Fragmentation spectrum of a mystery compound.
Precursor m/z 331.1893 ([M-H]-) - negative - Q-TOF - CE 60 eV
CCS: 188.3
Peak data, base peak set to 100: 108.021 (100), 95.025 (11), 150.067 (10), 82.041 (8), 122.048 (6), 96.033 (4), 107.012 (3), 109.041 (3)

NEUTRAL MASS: 332.1961
PRECURSOR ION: C16H23N6O2-
FORMULA: C16H24N6O2
GROUPS: urea, piperidine, pyrazole
SMILES: C(C)(C)(C)n1nccc1NC(=O)N1CCC(c2nc(C)no2)CC1
NAME: N-(1-tert-butyl-1H-pyrazol-5-yl)-4-(3-methyl-1,2,4-oxadiazol-5-yl)piperidine-1-carboxamide
